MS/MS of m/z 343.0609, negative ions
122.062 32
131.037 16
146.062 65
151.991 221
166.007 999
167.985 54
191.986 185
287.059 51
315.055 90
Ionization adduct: [M-H]-. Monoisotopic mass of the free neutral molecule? 344.0676. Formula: C16H13ClN4O3. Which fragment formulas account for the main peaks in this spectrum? 167.985 C7H3ClNO2-; 151.991 C7H3ClNO-. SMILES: COc1cccc(-n2cc(C(=O)Nc3cccc(Cl)c3O)nn2)c1. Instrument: Bruker timsTOF Pro 2. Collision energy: 20 eV. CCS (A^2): 185.6.
